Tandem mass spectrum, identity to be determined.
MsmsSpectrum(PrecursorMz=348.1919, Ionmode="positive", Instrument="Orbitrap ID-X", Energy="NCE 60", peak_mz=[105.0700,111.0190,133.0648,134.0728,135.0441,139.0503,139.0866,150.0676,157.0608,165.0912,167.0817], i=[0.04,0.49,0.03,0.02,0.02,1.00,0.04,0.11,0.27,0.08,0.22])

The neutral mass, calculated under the [M+H]+ assumption, is 348.1919 - 1.0073 = 347.1846 Da.
Accurate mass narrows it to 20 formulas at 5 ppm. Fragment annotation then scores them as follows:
C18H25N3O4 +0.3 ppm, 100%
C11H25N9O2S -1.6 ppm, 88%
C15H26FN3O5 -3.0 ppm, 98%
C12H26N7O3P +3.3 ppm, 100%
C11H22FN9O3 +4.8 ppm, 100%
Coverage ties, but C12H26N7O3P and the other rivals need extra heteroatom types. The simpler C18H25N3O4 is right (+0.3 ppm; RDBE 8).
Formulas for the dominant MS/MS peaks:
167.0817 C8H11N2O2+, loss of C10H15NO2
165.0912 C10H13O2+, loss of C8H13N3O2
150.0676 C9H10O2+, loss of C9H16N3O2
139.0866 C7H11N2O+, loss of C11H15NO3
139.0503 C6H7N2O2+, loss of C12H19NO2
105.0700 C8H9+, loss of C10H17N3O4
Which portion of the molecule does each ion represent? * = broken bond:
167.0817 *C(=O)c1cn(CC)nc1OCC
165.0912 *CCc1ccc(OC)c(OC)c1
150.0676 *Cc1ccc(OC)c(OC)c1
139.0866 *c1cn(CC)nc1OCC
Match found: C18H25N3O4 / CCOc1nn(CC)cc1C(=O)NCCc1ccc(OC)c(OC)c1
